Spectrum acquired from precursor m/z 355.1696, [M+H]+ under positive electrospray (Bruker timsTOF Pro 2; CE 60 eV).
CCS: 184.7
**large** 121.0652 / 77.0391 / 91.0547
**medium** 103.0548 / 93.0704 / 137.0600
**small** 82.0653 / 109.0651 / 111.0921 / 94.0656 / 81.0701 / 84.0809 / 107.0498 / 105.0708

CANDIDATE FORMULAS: C17H26N2O4S (+2.8 ppm), C15H23FN6OS (-4.2 ppm), C9H22F4N6O4 (-4.4 ppm), C16H29Cl2FN2O (-5.0 ppm), C18H27FN2S2 (+6.6 ppm); 61 CHNOPSFCl formulas within 10 ppm
FORMULA: C17H26N2O4S
PRECURSOR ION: C17H27N2O4S+
FRAGMENTS: 121.0652 C8H9O+, 91.0547 C7H7+, 77.0391 C6H5+
GROUPS: amide, sulfonamide, benzene ring, piperidine
SMILES: CCCOc1cc(C)c(S(=O)(=O)N2CCC(C(N)=O)CC2)cc1C
